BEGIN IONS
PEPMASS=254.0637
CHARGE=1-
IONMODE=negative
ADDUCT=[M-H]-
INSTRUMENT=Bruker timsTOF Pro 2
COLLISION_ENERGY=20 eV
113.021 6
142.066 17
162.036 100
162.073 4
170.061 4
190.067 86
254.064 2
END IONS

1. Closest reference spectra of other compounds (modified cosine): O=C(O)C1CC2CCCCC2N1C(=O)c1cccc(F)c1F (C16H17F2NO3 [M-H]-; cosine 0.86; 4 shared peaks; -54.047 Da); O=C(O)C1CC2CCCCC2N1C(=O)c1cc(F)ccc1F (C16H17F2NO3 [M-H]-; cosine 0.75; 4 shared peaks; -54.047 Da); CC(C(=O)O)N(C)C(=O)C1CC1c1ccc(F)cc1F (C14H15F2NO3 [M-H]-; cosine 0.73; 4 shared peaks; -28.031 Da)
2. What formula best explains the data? C12H11F2NO3
3. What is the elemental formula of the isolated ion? C12H10F2NO3-
4. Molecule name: (2R)-1-(2,3-difluorobenzoyl)pyrrolidine-2-carboxylic acid
5. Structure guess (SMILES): O=C(O)C1CCCN1C(=O)c1cccc(F)c1F
